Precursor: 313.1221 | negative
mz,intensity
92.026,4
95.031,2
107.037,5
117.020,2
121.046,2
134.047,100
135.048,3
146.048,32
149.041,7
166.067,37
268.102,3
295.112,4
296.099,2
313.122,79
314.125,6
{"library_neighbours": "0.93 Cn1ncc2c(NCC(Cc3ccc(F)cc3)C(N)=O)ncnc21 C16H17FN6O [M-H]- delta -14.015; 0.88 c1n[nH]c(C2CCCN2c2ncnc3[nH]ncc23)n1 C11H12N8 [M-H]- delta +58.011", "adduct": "[M-H]-", "neutral_mass": "314.1291", "formula": "C15H15FN6O", "groups": "amide, benzene ring, pyrazole, pyrimidine, aryl fluoride", "smiles": "C(c1ccc(F)cc1)C(CNc1ncnc2[nH]ncc12)C(N)=O", "instrument": "Bruker timsTOF Pro 2", "collision_energy": "stepped 20/40/60 eV", "ccs": "172.2"}
